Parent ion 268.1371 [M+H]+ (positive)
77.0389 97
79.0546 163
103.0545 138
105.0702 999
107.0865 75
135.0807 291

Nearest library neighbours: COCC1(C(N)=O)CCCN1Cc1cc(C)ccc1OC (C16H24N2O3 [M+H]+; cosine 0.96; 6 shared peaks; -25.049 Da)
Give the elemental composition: C14H21NO2S
What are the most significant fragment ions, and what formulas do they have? 135.0807 C9H11O+; 105.0702 C8H9+; 79.0546 C6H7+
Detected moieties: amide, methoxy, thioether, benzene ring
Inferred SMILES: COc1ccc(C)cc1CSCC(=O)NC(C)C
MS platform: Bruker timsTOF Pro 2
CE: 40 eV
CCS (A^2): 162.0
